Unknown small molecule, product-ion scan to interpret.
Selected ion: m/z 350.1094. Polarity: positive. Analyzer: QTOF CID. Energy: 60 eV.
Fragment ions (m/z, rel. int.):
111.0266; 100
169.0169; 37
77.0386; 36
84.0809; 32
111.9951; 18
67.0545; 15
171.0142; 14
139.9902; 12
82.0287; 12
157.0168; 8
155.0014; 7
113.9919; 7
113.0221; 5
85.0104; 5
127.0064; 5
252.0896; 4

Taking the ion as [M+H]+, the neutral mass is 350.1094 - 1.0073 = 349.1021 Da.
Of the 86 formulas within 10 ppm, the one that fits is C17H20ClN3OS (+1.6 ppm, RDBE 9).
Proposed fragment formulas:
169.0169 C7H6ClN2O+, loss of C10H15NS
111.9951 C5H3ClN+, loss of C12H18N2OS
111.0266 C6H7S+, loss of C11H14ClN3O
84.0809 C5H10N+, loss of C12H11ClN2OS; tetrahydropyridinium (piperidine type)
67.0545 C5H7+, loss of C12H14ClN3OS
Hence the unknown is O=C(c1cnc(NCCc2ccsc2)c(Cl)c1)N1CCCCC1, corresponding to C17H20ClN3OS.
